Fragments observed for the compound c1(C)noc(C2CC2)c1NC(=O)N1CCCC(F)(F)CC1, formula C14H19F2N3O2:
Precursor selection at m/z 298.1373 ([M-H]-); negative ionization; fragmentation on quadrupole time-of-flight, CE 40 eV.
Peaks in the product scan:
mz <- c(94.0668, 95.0251, 96.0465, 109.0408, 122.0482, 123.0323, 124.0400, 135.0563, 136.0638, 137.0718, 139.0511, 147.0553, 148.0881, 149.0353, 163.0514, 164.0589, 167.0633, 184.0879, 198.1048, 214.1359)
intensity <- c(16, 9, 9, 11, 100, 8, 20, 53, 83, 73, 12, 10, 23, 18, 13, 37, 16, 10, 9, 24)
CCS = 167.8
